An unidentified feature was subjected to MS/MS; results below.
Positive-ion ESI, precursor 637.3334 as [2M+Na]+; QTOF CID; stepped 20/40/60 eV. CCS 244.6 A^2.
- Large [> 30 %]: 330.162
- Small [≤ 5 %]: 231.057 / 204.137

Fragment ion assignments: 330.162 C16H25N3NaOS+. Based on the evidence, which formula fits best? C16H25N3OS. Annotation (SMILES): Cc1ccc(SC(C(=O)N2CCCCC2C)C(C)C)nn1.
